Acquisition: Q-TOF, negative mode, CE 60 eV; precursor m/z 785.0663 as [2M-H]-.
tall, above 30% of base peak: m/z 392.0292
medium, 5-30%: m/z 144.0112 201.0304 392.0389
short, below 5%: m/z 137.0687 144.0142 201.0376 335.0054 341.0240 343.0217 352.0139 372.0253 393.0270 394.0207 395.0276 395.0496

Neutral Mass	393.0362
Formula	C14H14ClF2N3O4S
Groups	amide, aniline nitrogen, sulfonamide, benzene ring, aryl chloride
Smiles	Clc1cc(NS(=O)(=O)c2cc(C(=O)NC)n(C)c2)ccc1OC(F)F
